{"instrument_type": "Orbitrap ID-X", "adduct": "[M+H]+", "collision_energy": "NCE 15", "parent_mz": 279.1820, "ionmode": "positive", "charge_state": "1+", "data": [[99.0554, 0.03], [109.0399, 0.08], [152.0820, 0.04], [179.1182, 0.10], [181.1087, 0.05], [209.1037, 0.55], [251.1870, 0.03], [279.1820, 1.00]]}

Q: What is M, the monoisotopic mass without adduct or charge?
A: 278.1743
Q: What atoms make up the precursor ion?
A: C14H23N4O2+
Q: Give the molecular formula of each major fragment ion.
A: 209.1037 C9H13N4O2+, 181.1087 C8H13N4O+, 179.1182 C10H15N2O+, 152.0820 C7H10N3O+, 109.0399 C5H5N2O+
Q: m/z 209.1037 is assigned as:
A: C9H13N4O2+
Q: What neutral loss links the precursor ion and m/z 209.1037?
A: C5H10
Q: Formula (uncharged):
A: C14H22N4O2
Q: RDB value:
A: 6
Q: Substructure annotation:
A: amide; lactam; piperazine; pyrazole
Q: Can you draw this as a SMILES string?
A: CCC(CC)n1ncc(C(=O)N2CCNC(=O)C2)c1C
